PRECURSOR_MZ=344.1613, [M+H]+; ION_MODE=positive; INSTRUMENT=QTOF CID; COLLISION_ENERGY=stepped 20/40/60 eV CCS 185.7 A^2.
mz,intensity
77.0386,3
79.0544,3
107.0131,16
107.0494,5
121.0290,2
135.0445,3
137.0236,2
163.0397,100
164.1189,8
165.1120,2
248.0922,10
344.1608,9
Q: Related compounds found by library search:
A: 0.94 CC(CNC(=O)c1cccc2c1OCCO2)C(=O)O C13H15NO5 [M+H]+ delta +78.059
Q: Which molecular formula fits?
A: C18H21N3O4
Q: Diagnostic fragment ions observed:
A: 77.0386 = phenyl
Q: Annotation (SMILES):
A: c1ccc(C(=O)NC2CCOC2c2cn(C)nc2C)c2c1OCCO2
